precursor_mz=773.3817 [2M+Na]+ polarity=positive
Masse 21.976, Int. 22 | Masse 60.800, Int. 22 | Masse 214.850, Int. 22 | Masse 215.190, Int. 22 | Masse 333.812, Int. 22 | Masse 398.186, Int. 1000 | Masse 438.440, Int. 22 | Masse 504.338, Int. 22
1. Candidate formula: C23H25N3O2
2. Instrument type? Bruker timsTOF Pro 2
3. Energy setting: 40 eV
4. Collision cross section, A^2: 274.0
